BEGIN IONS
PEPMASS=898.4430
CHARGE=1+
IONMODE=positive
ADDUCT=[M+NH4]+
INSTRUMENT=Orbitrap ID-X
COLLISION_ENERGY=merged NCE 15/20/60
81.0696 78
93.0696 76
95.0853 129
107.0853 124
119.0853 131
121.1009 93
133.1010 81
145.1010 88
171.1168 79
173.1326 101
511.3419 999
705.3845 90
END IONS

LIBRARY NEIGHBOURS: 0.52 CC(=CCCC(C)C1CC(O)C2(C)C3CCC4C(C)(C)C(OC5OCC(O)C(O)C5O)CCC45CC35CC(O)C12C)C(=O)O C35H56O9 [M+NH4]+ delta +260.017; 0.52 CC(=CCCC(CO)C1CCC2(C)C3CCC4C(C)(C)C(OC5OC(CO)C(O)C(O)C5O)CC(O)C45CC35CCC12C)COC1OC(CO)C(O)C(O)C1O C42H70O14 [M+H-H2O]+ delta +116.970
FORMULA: C44H64O18
PRECURSOR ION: C44H68NO18+
FRAGMENTS: 705.3845 C38H57O12+, 511.3419 C32H47O5+
